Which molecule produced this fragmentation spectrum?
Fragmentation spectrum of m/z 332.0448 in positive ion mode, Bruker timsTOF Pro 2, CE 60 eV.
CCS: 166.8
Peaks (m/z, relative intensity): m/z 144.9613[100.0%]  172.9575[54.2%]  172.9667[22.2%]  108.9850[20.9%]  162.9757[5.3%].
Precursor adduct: [M+H]+
What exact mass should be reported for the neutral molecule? 331.0378
Determine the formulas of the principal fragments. 172.9575 C7H3Cl2O+; 144.9613 C6H3Cl2+; 108.9850 C6H2Cl+
MolecularFormula: C14H15Cl2NO4
Moieties: carboxylic acid; amide; benzene ring; aryl chloride
Structure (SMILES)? O=C(O)CN(C(=O)c1cccc(Cl)c1Cl)C1CCOCC1
